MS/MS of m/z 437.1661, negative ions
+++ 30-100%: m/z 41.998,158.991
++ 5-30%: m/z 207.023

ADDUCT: [M-H]-
NEUTRAL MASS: 438.1737
CANDIDATE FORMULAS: C23H24ClFN6 (-0.3 ppm), C20H27FN4O4S (-0.7 ppm), C13H27FN10O2S2 (-2.3 ppm), C12H26ClF3N8O4 (+3.7 ppm); 106 CHNOPSFCl formulas within 5 ppm
FORMULA: C20H27FN4O4S
DIAGNOSTIC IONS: 41.998 = cyanate
SMILES: c1cc(S(=O)(=O)CCc2noc(C(=O)NCCCN3CCCC(C)C3)n2)ccc1F
NAME: 3-[2-(4-FLUOROBENZENESULFONYL)ETHYL]-N-[3-(3-METHYLPIPERIDIN-1-YL)PROPYL]-1,2,4-OXADIAZOLE-5-CARBOXAMIDE
INSTRUMENT: Orbitrap ID-X
COLLISION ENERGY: 20% (normalized)
